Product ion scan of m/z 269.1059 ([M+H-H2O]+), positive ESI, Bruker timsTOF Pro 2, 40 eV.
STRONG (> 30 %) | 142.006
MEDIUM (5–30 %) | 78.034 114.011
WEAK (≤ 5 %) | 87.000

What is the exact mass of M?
286.1084
What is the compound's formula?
C13H19ClN2O3
RDBE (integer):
5
What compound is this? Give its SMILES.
CCC(CC)(CNC(=O)c1cc(Cl)cn1C)C(=O)O
Assigned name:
2-{[(4-chloro-1-methyl-1H-pyrrol-2-yl)formamido]methyl}-2-ethylbutanoic acid
